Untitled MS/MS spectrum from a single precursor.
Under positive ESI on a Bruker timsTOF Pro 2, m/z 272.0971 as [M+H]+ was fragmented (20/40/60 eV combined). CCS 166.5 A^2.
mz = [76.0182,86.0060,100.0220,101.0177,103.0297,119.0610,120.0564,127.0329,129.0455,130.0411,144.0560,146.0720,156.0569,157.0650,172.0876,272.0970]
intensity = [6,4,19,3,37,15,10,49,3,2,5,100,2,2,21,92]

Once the [M+H]+ adduct is accounted for, M = 272.0971 - 1.0073 = 271.0898 Da.
Formula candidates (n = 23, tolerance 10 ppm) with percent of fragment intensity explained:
C10H14FN5OS -1.8 ppm, 100%
C13H13N5S +2.4 ppm, 100%
C12H18ClN3S -4.3 ppm, 88%
C11H15FN3O2P +4.5 ppm, 91%
Result: C13H13N5S (+2.4 ppm, RDBE 10). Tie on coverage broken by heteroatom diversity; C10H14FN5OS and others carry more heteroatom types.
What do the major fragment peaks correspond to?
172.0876 C10H10N3+, loss of C3H4N2S
146.0720 C8H8N3+, loss of C5H6N2S
127.0329 C5H7N2S+, loss of C8H7N3
119.0610 C7H7N2+, loss of C6H7N3S
103.0297 C6H3N2+, loss of C7H11N3S
Interpreted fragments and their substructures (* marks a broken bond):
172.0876 *CCN(CC*)c1ccc(C#N)cn1
103.0297 *c1ccc(C#N)cn1
The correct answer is 6-[4-(1,3-thiazol-2-yl)piperazin-1-yl]pyridine-3-carbonitrile, C13H13N5S, SMILES N#Cc1ccc(N2CCN(c3nccs3)CC2)nc1.
